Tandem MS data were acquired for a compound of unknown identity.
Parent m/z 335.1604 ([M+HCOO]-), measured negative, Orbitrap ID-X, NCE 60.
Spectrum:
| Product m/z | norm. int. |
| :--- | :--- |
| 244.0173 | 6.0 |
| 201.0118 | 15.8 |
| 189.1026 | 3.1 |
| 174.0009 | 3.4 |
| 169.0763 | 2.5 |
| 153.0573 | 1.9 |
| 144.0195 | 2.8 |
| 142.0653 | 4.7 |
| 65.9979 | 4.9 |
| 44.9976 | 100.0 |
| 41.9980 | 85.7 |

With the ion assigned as [M+HCOO]-, the free molecule has mass 335.1604 - 44.9982 = 290.1622.
Got 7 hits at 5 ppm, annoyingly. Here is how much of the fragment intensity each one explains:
C11H23ClN6O 0.0 ppm, 83%
C9H19FN8O2 +2.4 ppm, 87%
C16H22N2O3 -2.9 ppm, 88%
The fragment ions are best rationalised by C16H22N2O3 (delta -2.9 ppm, RDBE 7).
Explained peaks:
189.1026 C11H13N2O-, loss of C6H10O4
142.0653 C10H8N-, loss of C7H15NO5
65.9979 C3NO-, loss of C14H23NO4
44.9976 CHO2-, loss of C16H22N2O3
41.9980 CNO-, loss of C16H23NO4; cyanate
Fragment-to-structure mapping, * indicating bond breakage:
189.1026 *NC(CO)Cc1c[nH]c2ccccc12
142.0653 *C(*)Cc1c[nH]c2ccccc12
On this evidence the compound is Boc-d-tryptophanol (C16H22N2O3), SMILES CC(C)(C)OC(=O)NC(CO)Cc1c[nH]c2ccccc12.
